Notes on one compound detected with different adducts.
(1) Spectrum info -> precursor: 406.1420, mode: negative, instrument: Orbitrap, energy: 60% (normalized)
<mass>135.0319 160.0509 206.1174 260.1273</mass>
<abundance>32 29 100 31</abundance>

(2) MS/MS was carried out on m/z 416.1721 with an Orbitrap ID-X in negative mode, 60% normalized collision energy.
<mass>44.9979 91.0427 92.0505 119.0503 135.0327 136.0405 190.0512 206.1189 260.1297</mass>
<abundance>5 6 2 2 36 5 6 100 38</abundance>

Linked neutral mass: 371.1726 from 406.1420 as [M+Cl]-, 371.1739 from 416.1721 as [M+HCOO]-
- Molecular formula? C21H25NO5
- Assign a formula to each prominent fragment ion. from the [M+Cl]- precursor, 135.0319 C7H5NO2-
- Suggested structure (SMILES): CCCCCOC(=O)c1ccc(NC(=O)C2C3CC4OC(=O)C2C4C3)cc1
